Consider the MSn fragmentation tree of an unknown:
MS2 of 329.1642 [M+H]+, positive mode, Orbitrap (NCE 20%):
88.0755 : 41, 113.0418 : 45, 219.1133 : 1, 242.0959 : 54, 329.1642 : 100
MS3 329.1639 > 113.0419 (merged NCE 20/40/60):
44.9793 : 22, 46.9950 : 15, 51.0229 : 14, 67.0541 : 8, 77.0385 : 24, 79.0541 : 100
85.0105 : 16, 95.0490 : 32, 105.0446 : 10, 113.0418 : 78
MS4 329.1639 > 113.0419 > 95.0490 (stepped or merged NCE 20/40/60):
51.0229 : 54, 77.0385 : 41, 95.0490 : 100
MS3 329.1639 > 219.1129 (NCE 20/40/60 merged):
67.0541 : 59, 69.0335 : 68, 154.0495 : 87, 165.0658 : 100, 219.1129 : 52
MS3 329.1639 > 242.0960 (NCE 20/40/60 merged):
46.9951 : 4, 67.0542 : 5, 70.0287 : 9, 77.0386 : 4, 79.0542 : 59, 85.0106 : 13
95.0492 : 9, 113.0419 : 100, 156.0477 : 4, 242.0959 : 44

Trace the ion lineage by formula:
C14H25N4O3S+ -(C8H16N4O3)-> C6H9S+
C14H25N4O3S+ -(C2H10N2OS)-> C12H15N2O2+
C14H25N4O3S+ -(C4H9NO)-> C10H16N3O2S+
Predicted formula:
C14H24N4O3S
Structure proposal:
O=C1NCCN1C(=O)NCC1(N2CCOCC2)CCSCC1
